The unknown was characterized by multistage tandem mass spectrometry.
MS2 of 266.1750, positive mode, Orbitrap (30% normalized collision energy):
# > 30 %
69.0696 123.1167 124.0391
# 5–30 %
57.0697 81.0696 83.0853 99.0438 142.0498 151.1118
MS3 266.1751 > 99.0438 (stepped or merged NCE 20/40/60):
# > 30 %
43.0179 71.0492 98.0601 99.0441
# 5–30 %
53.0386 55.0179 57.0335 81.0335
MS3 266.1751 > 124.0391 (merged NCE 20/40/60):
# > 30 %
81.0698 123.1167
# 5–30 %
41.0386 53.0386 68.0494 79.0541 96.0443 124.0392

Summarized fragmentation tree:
C15H24NO3+ -(C10H17NO)-> C5H7O2+
C15H24NO3+ -(C9H18O)-> C6H6NO2+
PRECURSOR_TYPE:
[M+H]+
Predicted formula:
C15H23NO3
Deduced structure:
CC(C)=CC1C(C(=O)NC2CC(C(=O)O)C2)C1(C)C
